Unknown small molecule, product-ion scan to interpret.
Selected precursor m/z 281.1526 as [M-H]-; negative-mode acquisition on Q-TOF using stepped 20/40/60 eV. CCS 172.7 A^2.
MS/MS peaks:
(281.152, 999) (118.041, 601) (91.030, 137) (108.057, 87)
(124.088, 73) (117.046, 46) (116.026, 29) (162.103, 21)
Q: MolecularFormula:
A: C15H18N6
Q: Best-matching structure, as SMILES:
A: CC(C)c1nnc2n1CC(Nc1ccc(C#N)cn1)CC2
